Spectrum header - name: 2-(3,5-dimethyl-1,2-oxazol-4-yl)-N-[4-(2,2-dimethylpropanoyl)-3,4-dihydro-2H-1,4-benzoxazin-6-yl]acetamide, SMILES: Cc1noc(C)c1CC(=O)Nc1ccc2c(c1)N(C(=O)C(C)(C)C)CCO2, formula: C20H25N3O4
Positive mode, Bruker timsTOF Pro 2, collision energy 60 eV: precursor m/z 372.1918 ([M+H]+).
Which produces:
149.0714 <999>; 121.0768 <278>; 110.0608 <252>; 135.0681 <247>; 135.0563 <203>; 150.0788 <196>; 151.0870 <139>; 122.0608 <134>; 68.0504 <131>; 134.0602 <130>; 123.0568 <126>; 131.0609 <101>; 112.0762 <100>; 132.0448 <99>; 187.0879 <96>; 104.0495 <93>; 201.1022 <93>; 175.0874 <91>; 185.0720 <85>; 147.0561 <83>
Collision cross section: 183.7
